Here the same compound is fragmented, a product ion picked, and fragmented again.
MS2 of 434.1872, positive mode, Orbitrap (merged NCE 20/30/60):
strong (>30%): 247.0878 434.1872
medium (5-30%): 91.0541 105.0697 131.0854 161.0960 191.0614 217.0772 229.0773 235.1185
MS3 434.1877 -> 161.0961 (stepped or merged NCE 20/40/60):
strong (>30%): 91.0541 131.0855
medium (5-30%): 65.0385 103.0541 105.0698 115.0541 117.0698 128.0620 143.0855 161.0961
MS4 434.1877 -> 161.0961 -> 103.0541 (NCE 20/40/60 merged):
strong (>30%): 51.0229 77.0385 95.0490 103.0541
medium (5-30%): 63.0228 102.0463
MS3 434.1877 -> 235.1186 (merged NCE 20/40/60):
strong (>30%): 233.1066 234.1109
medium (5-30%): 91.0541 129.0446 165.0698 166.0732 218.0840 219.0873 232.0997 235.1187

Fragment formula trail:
C25H25FN3O3+ -(C14H12FN3O2)-> C11H13O+ -(C3H6O)-> C8H7+
ADDUCT	[M+H]+
FORMULA	C25H24FN3O3
SMILES	O=C(N1CC(n2nc(-c3cccc(F)c3)ccc2=O)C1)C1(c2ccccc2)CCOCC1
